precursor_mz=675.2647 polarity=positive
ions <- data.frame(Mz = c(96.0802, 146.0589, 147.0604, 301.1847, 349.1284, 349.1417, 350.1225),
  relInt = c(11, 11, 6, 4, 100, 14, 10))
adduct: [2M+Na]+
neutral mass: 326.1379
formula: C17H18N4O3
fragments: 146.0589 C9H8NO+, 96.0802 C6H10N+
smiles: Cc1nnc(-c2cccc(C(=O)NC3CC(=O)N(C4CC4)C3)c2)o1
instrument: Bruker timsTOF Pro 2
collision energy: 60 eV
ccs: 243.2
